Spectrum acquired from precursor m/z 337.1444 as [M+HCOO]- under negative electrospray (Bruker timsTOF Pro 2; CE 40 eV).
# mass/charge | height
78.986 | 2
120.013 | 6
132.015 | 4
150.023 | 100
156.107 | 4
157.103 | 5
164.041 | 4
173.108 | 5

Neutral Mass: 292.1457
Candidate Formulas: C12H21F5O2 (+0.1 ppm), C12H24N2O4S (+1.8 ppm), C13H20N6S (-2.8 ppm), C17H21FO3 (-4.4 ppm), C8H17F5N6 (+9.3 ppm); 24 CHNOPSFCl formulas within 10 ppm
Formula: C12H24N2O4S
Fragments: 150.023 C4H8NO3S-, 120.013 C3H6NO2S-
Smiles: C(CS(=O)(=O)N1CCOCC1)NC(=O)CCC(C)C
